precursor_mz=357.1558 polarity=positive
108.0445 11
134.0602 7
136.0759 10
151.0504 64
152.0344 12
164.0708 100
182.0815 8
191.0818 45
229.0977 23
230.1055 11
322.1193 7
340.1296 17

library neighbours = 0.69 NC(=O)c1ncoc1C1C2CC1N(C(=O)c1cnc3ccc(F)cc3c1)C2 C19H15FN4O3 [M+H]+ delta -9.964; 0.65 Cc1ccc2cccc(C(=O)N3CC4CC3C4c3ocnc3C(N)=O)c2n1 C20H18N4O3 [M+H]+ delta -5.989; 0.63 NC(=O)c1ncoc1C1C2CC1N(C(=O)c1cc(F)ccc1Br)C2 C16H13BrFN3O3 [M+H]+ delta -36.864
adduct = [M+H]+
neutral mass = 356.1485
formula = C18H20N4O4
smiles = CC(C)c1cc(C(=O)N2CC3CC2C3c2ocnc2C(N)=O)cc(=O)[nH]1
instrument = Orbitrap ID-X
collision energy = 30% (normalized)
